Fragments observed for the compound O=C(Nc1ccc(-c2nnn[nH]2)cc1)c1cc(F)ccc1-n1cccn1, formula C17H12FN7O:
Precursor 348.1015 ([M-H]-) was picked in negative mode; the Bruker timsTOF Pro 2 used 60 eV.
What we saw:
103.042 12
114.034 26
134.041 100
167.025 9 C10H3N2O-
187.031 6 C10H4FN2O-
235.067 8
Ion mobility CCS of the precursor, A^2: 199.4
